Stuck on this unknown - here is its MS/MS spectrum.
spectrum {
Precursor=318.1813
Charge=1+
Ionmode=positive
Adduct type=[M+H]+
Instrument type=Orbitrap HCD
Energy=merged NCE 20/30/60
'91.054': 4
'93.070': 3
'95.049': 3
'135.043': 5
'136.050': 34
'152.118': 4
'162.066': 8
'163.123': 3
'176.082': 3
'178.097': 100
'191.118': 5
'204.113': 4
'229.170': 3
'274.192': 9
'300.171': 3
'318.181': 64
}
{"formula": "C17H23N3O3", "smiles": "CC(C)Cc1ncc(NC(=O)C2(C(=O)O)CC3(CCC3)C2)cn1"}
